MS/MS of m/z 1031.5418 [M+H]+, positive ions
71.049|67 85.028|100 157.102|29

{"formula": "C51H82O21", "fragments": "85.028 C4H5O2+, 71.049 C4H7O+", "class": "Lipids and lipid-like molecules > Steroids and steroid derivatives > Steroidal glycosides", "name": "Pseudoprotodioscin", "smiles": "CC1=C(CCC(C)COC2OC(CO)C(O)C(O)C2O)OC2CC3C4CC=C5CC(OC6OC(CO)C(OC7OC(C)C(O)C(O)C7O)C(O)C6OC6OC(C)C(O)C(O)C6O)CCC5(C)C4CCC3(C)C12", "instrument": "Orbitrap ID-X", "collision_energy": "NCE 60"}
